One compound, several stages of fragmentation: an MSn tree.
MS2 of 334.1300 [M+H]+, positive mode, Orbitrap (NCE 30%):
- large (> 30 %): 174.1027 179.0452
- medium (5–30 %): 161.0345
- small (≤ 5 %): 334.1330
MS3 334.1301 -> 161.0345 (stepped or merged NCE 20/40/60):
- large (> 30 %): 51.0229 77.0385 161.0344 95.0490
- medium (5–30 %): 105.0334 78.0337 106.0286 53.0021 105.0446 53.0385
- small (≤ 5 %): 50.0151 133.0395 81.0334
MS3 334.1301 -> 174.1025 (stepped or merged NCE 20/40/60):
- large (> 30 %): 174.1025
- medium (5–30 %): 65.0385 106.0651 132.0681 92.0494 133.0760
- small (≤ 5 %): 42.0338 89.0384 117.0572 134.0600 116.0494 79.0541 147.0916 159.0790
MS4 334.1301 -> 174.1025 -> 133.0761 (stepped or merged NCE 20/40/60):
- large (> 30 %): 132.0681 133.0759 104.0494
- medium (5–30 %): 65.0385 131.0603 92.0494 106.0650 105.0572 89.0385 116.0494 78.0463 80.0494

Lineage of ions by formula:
C18H16N5O2+ -(C10H11N3)-> C8H5N2O2+
C18H16N5O2+ -(C8H4N2O2)-> C10H12N3+ -(C2H3N)-> C8H9N2+
Question: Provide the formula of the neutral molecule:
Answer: C18H15N5O2
Question: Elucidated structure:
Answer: Cc1ccn(-c2cccc(NC(=O)c3cc(-c4ccoc4)n[nH]3)c2)n1
